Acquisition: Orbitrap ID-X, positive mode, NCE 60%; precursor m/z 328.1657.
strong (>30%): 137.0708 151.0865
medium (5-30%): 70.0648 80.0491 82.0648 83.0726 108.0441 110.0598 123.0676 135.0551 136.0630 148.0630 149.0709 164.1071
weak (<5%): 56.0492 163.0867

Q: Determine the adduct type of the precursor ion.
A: [M+H]+
Q: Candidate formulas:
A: C18H21N3O3 (+0.4 ppm), C11H21N9OS (-1.7 ppm), C10H25N5O5S (+2.4 ppm), C13H21F4N3O2 (+4.4 ppm), C15H28ClF2NS (-4.5 ppm); 18 CHNOPSFCl formulas within 5 ppm
Q: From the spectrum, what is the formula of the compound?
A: C18H21N3O3
Q: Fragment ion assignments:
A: 151.0865 C8H11N2O+, 148.0630 C8H8N2O+, 137.0708 C7H9N2O+, 136.0630 C7H8N2O+, 108.0441 C6H6NO+, 83.0726 C5H9N+, 82.0648 C5H8N+, 70.0648 C4H8N+
Q: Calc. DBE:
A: 10
Q: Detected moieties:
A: lactam, methoxy, tertiary amine, benzene ring, pyridine, piperazine
Q: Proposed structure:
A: COc1cc(N2CCN(CCOc3ccccc3)CC2=O)ccn1
